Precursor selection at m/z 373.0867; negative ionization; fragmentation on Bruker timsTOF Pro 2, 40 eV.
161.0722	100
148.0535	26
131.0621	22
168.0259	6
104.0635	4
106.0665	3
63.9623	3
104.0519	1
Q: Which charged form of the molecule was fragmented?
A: [M-H]-
Q: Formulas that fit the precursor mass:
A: C18H18N2O5S (+0.9 ppm), C19H11FN6O2 (+3.3 ppm), C11H16ClFN10S (-3.5 ppm), C11H23N2O8PS (+7.2 ppm), C14H14N8O3S (+8.1 ppm); 148 CHNOPSFCl formulas within 10 ppm
Q: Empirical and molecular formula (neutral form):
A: C18H18N2O5S
Q: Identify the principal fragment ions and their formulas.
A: 168.0259 C8H8O2S-, 161.0722 C9H9N2O-, 148.0535 C9H8O2-, 131.0621 C8H7N2-, 106.0665 C7H8N-, 104.0635 C8H8-
Q: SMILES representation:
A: Cc1cc(C(=O)O)cc(S(=O)(=O)N2CC(=O)N(C)c3ccccc32)c1C
